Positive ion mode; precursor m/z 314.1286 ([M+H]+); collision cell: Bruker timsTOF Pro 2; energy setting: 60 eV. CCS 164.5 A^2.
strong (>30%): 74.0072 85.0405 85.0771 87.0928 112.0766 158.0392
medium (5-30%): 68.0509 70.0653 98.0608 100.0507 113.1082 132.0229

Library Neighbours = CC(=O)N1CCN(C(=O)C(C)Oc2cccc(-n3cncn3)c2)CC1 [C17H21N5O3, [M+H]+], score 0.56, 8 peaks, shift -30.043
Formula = C12H19N5O3S
Precursor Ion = C12H20N5O3S+
Fragments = 158.0392 C5H8N3OS+, 112.0766 C6H10NO+, 87.0928 C4H11N2+, 85.0771 C4H9N2+, 74.0072 C2H4NS+
Groups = amide; thioether; piperazine
Smiles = CC(=O)N1CCN(C(=O)C(C)Sc2n[nH]c(=O)n2C)CC1
